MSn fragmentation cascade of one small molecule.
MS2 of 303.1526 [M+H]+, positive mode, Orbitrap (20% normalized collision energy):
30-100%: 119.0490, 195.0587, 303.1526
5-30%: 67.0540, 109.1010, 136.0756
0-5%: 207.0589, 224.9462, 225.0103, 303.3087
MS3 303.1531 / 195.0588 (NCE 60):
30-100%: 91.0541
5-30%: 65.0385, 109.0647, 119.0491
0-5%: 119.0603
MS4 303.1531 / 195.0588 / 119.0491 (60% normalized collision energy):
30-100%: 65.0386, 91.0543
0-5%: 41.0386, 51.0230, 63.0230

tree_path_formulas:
C17H23N2OS+, minus C8H12 gives C9H11N2OS+, minus CH4N2S gives C8H7O+
formula: C17H22N2OS
smiles: Cc1ccccc1C(=O)NC(=S)NCCC1=CCCCC1
